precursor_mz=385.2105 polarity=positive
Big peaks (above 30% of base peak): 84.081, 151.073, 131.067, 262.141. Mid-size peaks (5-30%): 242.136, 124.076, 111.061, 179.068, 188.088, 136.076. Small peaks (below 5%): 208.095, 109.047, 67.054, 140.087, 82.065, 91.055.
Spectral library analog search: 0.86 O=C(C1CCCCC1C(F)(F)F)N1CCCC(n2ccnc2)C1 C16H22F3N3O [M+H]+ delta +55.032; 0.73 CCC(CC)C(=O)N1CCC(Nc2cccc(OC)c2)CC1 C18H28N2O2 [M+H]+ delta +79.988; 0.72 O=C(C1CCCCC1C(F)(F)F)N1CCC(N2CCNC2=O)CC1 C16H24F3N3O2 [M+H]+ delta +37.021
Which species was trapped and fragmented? [M+H]+
Formula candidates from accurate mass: C23H29FN2S (-0.8 ppm), C20H27F3N2O2 (+2.0 ppm), C16H34Cl2N4O2 (-6.9 ppm), C19H35ClF2OS (-8.6 ppm); 65 CHNOPSFCl formulas within 10 ppm
Neutral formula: C20H27F3N2O2
Molecular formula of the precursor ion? C20H28F3N2O2+
Annotate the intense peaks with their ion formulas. 262.141 C13H19F3NO+; 242.136 C13H18F2NO+; 151.073 C7H10F3+; 131.067 C7H9F2+; 84.081 C5H10N+
Identify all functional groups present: amide, methoxy, aniline nitrogen, benzene ring, piperidine, trifluoromethyl
Enter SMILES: c1ccc(NC2CCN(C(=O)C3CCCCC3C(F)(F)F)CC2)cc1OC
Which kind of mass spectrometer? Bruker timsTOF Pro 2
Collision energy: 40 eV
CCS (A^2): 187.1
